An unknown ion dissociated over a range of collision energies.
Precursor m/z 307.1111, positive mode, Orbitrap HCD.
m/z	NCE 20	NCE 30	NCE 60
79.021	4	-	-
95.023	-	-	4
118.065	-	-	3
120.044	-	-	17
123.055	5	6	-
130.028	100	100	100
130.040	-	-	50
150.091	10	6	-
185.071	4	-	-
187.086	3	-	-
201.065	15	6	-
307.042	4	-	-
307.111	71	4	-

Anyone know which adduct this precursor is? [M+H]+
Peak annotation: 130.028 C8H4NO+; 120.044 C7H6NO+
So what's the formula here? C15H18N2O3S
Predicted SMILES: CC(C)CS(=O)(=O)C1CN(C(=O)c2ccc(C#N)cc2)C1
